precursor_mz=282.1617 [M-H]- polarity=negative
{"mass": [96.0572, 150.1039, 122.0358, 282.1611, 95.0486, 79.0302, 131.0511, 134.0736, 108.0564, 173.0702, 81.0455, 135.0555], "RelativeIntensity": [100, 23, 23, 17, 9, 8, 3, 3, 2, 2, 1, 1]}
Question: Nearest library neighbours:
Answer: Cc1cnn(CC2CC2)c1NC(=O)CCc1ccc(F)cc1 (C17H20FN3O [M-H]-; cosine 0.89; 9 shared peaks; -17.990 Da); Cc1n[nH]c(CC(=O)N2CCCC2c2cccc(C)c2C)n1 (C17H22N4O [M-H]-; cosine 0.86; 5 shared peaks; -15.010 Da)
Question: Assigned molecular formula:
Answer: C17H21N3O
Question: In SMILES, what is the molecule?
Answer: Cc1cnn(CC2CC2)c1NC(=O)CCc1ccccc1
Question: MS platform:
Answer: Bruker timsTOF Pro 2
Question: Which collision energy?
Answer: 40 eV
Question: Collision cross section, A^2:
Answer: 172.8
